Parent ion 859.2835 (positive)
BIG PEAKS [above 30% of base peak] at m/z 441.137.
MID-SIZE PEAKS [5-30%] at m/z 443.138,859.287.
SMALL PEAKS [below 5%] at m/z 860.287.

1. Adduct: [2M+Na]+
2. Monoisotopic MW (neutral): 418.1463
3. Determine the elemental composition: C23H22N4O2S
4. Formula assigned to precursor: C46H44N8NaO4S2+
5. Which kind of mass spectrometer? Bruker timsTOF Pro 2
6. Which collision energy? stepped 20/40/60 eV
7. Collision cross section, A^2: 286.1
